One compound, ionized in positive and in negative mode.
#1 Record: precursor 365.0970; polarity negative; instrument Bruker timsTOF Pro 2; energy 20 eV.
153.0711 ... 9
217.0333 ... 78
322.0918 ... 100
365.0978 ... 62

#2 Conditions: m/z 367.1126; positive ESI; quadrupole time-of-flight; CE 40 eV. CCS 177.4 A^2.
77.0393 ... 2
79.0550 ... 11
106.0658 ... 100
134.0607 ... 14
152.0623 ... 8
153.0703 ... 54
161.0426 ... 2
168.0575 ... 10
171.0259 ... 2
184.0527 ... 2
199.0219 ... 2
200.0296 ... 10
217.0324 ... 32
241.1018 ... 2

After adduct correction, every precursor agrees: 366.1043 from 365.0970 as [M-H]-, 366.1053 from 367.1126 as [M+H]+.
Formula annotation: C20H18N2O3S. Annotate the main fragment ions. from the [M+H]+ precursor, 217.0324 C12H9O2S+; 153.0703 C12H9+; 134.0607 C8H8NO+; 106.0658 C7H8N+; 79.0550 C6H7+. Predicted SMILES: c1(S(=O)(=O)NC(C(N)=O)c2ccccc2)ccccc1-c1ccccc1.
